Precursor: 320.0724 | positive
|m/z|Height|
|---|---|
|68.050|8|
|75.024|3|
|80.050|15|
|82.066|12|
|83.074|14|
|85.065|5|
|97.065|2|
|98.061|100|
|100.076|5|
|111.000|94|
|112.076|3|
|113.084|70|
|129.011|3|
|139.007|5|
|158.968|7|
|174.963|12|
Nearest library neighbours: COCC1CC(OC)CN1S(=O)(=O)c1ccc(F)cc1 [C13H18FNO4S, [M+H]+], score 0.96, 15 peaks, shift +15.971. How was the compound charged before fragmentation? [M+H]+. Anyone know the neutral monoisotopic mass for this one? 319.0645. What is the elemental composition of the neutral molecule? C13H18ClNO4S. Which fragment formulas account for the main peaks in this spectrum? 113.084 C6H11NO+, 111.000 C6H4Cl+, 98.061 C5H8NO+. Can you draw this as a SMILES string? C1C(OC)CC(COC)N1S(=O)(=O)c1cccc(Cl)c1. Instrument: Bruker timsTOF Pro 2. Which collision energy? 40 eV. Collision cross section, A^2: 162.9.
